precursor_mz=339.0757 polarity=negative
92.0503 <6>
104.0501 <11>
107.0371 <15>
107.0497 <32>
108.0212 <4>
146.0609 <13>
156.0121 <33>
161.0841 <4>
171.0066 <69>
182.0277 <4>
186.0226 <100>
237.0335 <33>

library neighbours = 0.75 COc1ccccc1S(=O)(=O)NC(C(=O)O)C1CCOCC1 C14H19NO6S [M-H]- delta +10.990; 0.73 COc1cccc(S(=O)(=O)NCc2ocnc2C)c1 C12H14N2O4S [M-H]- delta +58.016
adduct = [M-H]-
neutral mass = 340.0841
candidate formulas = C8H16F4N4O4S (+0.4 ppm), C13H16N4O5S (-3.4 ppm), C12H22FN2O2PS2 (-4.3 ppm), C15H17ClF4O2 (-6.9 ppm), C8H13F5N4O5 (+7.0 ppm); 96 CHNOPSFCl formulas within 10 ppm
formula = C13H16N4O5S
fragments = 186.0226 C7H8NO3S-; 182.0277 C8H8NO2S-; 156.0121 C6H6NO2S-; 107.0497 C7H7O-; 107.0371 C4H3N4-
groups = carboxylic acid; methoxy; sulfonamide; benzene ring
smiles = CCn1cc(CNS(=O)(=O)c2ccc(OC)c(C(=O)O)c2)nn1
instrument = Bruker timsTOF Pro 2
collision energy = 40 eV
ccs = 169.3
